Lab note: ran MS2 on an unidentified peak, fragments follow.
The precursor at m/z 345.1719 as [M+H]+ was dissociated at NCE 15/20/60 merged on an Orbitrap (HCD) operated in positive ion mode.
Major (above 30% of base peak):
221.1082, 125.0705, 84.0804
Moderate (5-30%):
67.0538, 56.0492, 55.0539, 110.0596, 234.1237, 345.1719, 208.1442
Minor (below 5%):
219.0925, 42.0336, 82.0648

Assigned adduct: [M+H]+. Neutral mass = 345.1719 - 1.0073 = 344.1646 Da.
formula_candidates=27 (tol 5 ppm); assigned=C18H21FN4O2; error=-0.7 ppm; rdbe=10
Identify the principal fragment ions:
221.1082 C12H14FN2O+, loss of C6H8N2O
125.0705 C6H9N2O+, loss of C12H13FN2O
110.0596 C6H8NO+, loss of C12H14FN3O
84.0804 C5H10N+, loss of C13H12FN3O2; tetrahydropyridinium (piperidine type)
67.0538 C5H7+, loss of C13H15FN4O2
56.0492 C3H6N+, loss of C15H16FN3O2
55.0539 C4H7+, loss of C14H15FN4O2
Pieces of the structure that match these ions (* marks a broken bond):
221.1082 *C1CCN(C(=O)Nc2ccccc2F)CC1
125.0705 *Oc1ncc(CC)cn1
110.0596 *C(=O)N1CCC(*)CC1
84.0804 *C1CCN(*)CC1
Confirmed: C(=O)(Nc1ccccc1F)N1CCC(Oc2ncc(CC)cn2)CC1 (C18H21FN4O2).
